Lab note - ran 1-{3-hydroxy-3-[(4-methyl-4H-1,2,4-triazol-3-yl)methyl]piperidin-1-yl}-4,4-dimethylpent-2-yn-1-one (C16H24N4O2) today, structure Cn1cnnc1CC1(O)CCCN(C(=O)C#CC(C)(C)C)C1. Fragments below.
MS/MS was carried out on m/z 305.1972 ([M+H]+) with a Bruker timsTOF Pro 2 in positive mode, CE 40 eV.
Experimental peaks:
**Abundant (30-100%)** 79.0546 [C6H7+] 81.0703 [C6H9+] 109.0652 [C7H9O+]
**Less abundant (5-30%)** 77.0391 [C6H5+] 84.0558 [C3H6N3+] 96.0813 [C6H10N+] 98.0719 [C4H8N3+] 150.1028 [C8H12N3+] 162.1029 [C9H12N3+] 179.1295 [C9H15N4+] 204.1386 [C13H18NO+] 205.1085 [C10H13N4O+] 208.1335 [C12H18NO2+] 287.1870 [C16H23N4O+]
**Low abundance (0-5%)** 134.0719 [C7H8N3+] 135.0881 148.0876 [C8H10N3+] 223.1189 [C10H15N4O2+]
CCS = 179.0
